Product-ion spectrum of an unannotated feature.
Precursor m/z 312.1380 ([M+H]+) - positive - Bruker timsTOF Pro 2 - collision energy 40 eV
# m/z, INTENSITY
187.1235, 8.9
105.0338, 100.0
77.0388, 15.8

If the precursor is [M+H]+, then M = 312.1380 - 1.0073 = 311.1307 Da.
35 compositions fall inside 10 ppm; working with C14H21N3O3S (+1.2 ppm; RDBE 6).
Assigned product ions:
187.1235 C12H15N2+, loss of C2H7NO3S
105.0338 C7H5O+, loss of C7H17N3O2S; benzoyl
77.0388 C6H5+, loss of C8H17N3O3S; phenyl
Record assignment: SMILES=CN(C)S(=O)(=O)NC1CCCN(C(=O)c2ccccc2)C1; formula=C14H21N3O3S
